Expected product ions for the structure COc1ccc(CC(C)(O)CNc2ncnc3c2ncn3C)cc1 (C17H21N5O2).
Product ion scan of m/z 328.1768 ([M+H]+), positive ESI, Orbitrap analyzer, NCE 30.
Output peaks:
s, 30-100%: 121.0648 [C8H9O+] / 310.1664 [C17H20N5O+]
m, 5-30%: 161.0961 [C11H13O+] / 162.0774 [C7H8N5+]
w, 0-5%: 150.0775 [C6H8N5+] / 202.1089 [C10H12N5+] / 328.1745
